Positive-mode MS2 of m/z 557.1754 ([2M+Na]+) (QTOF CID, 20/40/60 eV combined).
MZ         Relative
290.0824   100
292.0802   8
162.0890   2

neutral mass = 267.0929
formula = C13H17NO3S
smiles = O=C(O)CCC1CCCCN1C(=O)c1ccsc1
